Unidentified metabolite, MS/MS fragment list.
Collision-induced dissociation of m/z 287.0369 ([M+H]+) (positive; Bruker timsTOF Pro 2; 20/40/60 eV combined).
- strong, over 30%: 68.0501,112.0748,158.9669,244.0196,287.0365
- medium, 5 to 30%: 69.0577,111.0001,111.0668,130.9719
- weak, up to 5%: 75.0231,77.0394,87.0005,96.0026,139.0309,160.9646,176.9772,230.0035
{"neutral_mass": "286.0291", "precursor_ion": "C10H12ClN4O2S+", "fragments": "158.9669 C6H4ClOS+, 130.9719 C5H4ClS+, 111.0668 C4H7N4+, 111.0001 C6H4Cl+", "diagnostic_ions": "77.0394 = phenyl", "formula": "C10H11ClN4O2S", "rdbe": "7", "groups": "sulfone; benzene ring; aryl chloride", "smiles": "c1ccc(S(=O)(=O)C(C)c2nnnn2C)cc1Cl"}
